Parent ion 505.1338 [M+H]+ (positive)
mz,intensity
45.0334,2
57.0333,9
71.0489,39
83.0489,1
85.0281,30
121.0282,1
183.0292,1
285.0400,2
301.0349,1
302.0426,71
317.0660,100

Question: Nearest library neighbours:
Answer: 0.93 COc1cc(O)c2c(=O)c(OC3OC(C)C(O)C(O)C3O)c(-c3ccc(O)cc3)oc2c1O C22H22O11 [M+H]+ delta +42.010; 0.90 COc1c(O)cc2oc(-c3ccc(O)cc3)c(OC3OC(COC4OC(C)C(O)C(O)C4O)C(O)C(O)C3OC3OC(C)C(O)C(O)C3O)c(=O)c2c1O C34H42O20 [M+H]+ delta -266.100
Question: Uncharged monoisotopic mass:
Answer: 504.1268
Question: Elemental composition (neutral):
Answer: C24H24O12
Question: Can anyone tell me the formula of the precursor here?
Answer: C24H25O12+
Question: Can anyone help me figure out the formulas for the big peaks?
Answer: 317.0660 C16H13O7+; 302.0426 C15H10O7+; 85.0281 C4H5O2+; 71.0489 C4H7O+; 57.0333 C3H5O+
Question: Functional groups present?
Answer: ester; phenol; alcohol; methoxy; glycoside; benzene ring
Question: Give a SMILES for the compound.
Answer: COc1cc(O)c2c(=O)c(OC3OC(C)C(O)C(O)C3O)c(-c3ccc(O)cc3)oc2c1OC(C)=O
Question: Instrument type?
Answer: Orbitrap ID-X
Question: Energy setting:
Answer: NCE 60%
